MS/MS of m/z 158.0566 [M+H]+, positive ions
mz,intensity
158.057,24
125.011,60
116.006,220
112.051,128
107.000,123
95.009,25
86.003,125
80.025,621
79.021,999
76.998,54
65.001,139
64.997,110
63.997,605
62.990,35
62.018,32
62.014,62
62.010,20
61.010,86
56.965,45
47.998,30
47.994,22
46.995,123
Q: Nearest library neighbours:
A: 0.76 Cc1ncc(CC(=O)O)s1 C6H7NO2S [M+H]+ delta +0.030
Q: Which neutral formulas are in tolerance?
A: C5H7N3O3 (+3.7 ppm)
Q: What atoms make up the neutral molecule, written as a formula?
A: C5H7N3O3
Q: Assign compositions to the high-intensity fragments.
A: 112.051 C4H6N3O+; 80.025 C3H2N3+
Q: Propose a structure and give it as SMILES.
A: Cn1cnn(CC(=O)O)c1=O
Q: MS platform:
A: Orbitrap ID-X
Q: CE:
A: stepped or merged NCE 15/20/60
